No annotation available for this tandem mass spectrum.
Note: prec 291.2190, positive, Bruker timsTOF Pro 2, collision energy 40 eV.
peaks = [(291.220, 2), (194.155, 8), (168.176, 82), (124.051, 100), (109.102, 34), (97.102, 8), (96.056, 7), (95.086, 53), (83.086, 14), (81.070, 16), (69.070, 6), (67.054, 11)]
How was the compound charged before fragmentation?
[M+H]+
Which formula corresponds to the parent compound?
C16H26N4O
Best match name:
N-(1-methyl-1H-pyrazol-3-yl)-2-azaspiro[5.6]dodecane-2-carboxamide
SMILES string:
Cn1ccc(NC(=O)N2CCCC3(CCCCCC3)C2)n1
